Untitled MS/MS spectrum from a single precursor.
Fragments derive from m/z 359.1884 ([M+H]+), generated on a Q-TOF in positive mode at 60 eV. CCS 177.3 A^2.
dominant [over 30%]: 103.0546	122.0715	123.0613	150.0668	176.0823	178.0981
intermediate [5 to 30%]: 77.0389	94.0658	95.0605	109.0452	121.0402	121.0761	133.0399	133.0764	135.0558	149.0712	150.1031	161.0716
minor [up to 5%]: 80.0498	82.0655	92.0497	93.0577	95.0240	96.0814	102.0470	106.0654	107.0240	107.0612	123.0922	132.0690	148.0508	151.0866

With [M+H]+ as the ion type, we get M = 359.1884 - 1.0073 = 358.1811.
Formula: C19H23FN4O2, +1.7 ppm, RDBE 10 (one of 62 candidates at 10 ppm).
Diagnostic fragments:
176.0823 C9H10N3O+, loss of C10H14FNO
135.0558 C7H7N2O+, loss of C12H17FN2O
123.0613 C8H8F+, loss of C11H16N4O2
122.0715 C6H8N3+, loss of C13H16FNO2
121.0761 C7H9N2+, loss of C12H15FN2O2
109.0452 C7H6F+, loss of C12H18N4O2; fluorobenzyl
103.0546 C8H7+, loss of C11H17FN4O2
95.0605 C5H7N2+, loss of C14H17FN2O2
77.0389 C6H5+, loss of C13H19FN4O2; phenyl
Q: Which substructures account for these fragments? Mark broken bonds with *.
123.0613 *C(C)c1ccccc1F
109.0452 *C(*)c1ccccc1F
103.0546 *c1ccccc1C(*)C
77.0389 *c1ccccc1*
Annotation: c1ccc(C(C)CC(=O)N2CCC(c3nc(C(N)=O)c[nH]3)CC2)c(F)c1, C19H23FN4O2
